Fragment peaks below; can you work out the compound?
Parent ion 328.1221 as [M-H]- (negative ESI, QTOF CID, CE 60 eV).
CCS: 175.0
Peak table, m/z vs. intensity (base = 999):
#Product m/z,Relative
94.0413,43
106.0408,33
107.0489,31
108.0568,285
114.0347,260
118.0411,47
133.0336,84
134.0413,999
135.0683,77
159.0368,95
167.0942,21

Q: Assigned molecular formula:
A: C16H16FN5O2
Q: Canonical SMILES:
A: COC1CC(c2ncn[nH]2)N(C(=O)c2cc3c(F)cccc3[nH]2)C1
